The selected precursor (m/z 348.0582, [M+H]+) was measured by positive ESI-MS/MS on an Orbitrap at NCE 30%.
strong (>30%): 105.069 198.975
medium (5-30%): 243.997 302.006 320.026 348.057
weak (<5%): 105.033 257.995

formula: C17H18BrNO2
smiles: c1cc(C)cc(Br)c1OCC(=O)NC(C)c1ccccc1
name: 2-(2-bromo-4-methylphenoxy)-N-[(1R)-1-phenylethyl]acetamide
